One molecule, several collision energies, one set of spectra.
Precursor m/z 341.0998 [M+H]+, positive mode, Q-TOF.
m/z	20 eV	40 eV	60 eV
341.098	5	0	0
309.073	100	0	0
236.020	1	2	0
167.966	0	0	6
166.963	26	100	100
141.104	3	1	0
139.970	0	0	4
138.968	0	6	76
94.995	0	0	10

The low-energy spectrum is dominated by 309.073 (C14H17N2O2S2+), the high-energy spectrum by 166.963 (C7H3OS2+).
FORMULA: C15H20N2O3S2
SMILES: COC(CN1CCN(C(=O)c2cc3sccc3s2)CC1)OC
